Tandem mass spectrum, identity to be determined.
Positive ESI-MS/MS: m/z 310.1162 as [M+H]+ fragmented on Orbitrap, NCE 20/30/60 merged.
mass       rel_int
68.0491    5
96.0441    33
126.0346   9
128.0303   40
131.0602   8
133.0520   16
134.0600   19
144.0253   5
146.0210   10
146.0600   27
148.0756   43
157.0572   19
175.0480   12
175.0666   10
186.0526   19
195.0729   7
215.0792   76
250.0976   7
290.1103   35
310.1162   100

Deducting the [M+H]+ adduct from the precursor gives 310.1162 - 1.0073 = 309.1089 Da.
Within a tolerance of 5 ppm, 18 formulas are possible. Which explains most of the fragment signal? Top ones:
C15H14F3N3O +0.1 ppm, 98%
C9H16FN5O6 +1.5 ppm, 72%
C10H12FN9O2 -2.8 ppm, 82%
C12H15F4N3O2 -3.6 ppm, 87%
Fragment-based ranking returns C15H14F3N3O; error = +0.1 ppm, RDBE = 9.
Product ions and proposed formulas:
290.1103 C15H14F2N3O+, loss of hydrogen fluoride (FH)
215.0792 C10H10F3N2+, loss of C5H5NO
148.0756 C9H10NO+, loss of C6H5F3N2
128.0303 C6H4F2N+, loss of C9H11FN2O
96.0441 C5H6NO+, loss of C10H9F3N2
Interpreted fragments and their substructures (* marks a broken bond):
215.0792 *CC1CN(c2ncccc2C(F)(F)F)C1
148.0756 *CC(C*)COc1cccnc1
96.0441 *Oc1cccnc1
Compound: FC(F)(F)c1cccnc1N1CC(COc2cccnc2)C1; Formula: C15H14F3N3O
